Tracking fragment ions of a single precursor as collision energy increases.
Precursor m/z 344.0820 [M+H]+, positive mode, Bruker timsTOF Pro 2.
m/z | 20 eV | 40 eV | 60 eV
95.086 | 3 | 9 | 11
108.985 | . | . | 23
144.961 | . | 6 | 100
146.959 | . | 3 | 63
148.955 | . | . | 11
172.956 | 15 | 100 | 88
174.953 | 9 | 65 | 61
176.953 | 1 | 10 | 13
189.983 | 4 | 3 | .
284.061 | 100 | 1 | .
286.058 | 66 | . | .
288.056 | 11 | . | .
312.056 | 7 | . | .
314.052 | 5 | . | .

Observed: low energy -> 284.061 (C14H16Cl2NO+) base peak; high energy -> 144.961 (C6H3Cl2+) base peak.
Base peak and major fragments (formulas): 284.061 C14H16Cl2NO+; 172.956 C7H3Cl2O+; 144.961 C6H3Cl2+; 108.985 C6H2Cl+; 95.086 C7H11+
Molecular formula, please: C16H19Cl2NO3
Annotation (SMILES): COC(=O)C1(NC(=O)c2cc(Cl)ccc2Cl)CCCCCC1
